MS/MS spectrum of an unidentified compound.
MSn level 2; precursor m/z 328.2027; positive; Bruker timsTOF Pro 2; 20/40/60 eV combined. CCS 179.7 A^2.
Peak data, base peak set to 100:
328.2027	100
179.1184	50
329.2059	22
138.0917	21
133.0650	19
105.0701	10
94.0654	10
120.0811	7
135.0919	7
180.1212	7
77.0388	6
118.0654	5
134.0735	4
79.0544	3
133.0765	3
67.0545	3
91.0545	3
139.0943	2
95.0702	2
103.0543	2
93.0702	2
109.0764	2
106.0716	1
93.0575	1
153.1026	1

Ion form [M+H]+; neutral M computed as 328.2027 - 1.0073 = 327.1954.
Within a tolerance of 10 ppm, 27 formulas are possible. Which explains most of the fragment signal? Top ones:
C16H26FN3O3 -1.2 ppm, 80%
C19H25N3O2 +2.3 ppm, 80%
C12H22FN9O +7.0 ppm, 80%
Rather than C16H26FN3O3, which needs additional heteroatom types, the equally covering C19H25N3O2 is selected (+2.3 ppm, RDBE 9).
Key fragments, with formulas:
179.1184 C10H15N2O+, loss of C9H11NO
138.0917 C8H12NO+, loss of C11H14N2O
133.0650 C9H9O+, loss of C10H17N3O
120.0811 C8H10N+, loss of C11H16N2O2
105.0701 C8H9+, loss of C11H17N3O2
What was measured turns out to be Cc1cccc(C)c1C(=O)NC1CCc2c(nc(C)n2CCO)C1, i.e. C19H25N3O2.
